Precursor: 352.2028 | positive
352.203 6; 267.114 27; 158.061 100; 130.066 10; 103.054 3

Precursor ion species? [M+H]+
Based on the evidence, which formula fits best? C21H25N3O2
What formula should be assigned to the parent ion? C21H26N3O2+
Neutral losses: C5H11N (piperidine) to 267.114
Diagnostic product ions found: 130.066 = indolylmethyl (quinolinium)
Tentative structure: c1ccc(C(CNC(=O)c2cn(C)c3ccccc23)N2CCCCC2)o1
Annotated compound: N-[2-(furan-2-yl)-2-(piperidin-1-yl)ethyl]-1-methyl-1H-indole-3-carboxamide
Instrument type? Bruker timsTOF Pro 2
Collision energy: 20/40/60 eV combined
CCS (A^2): 188.1
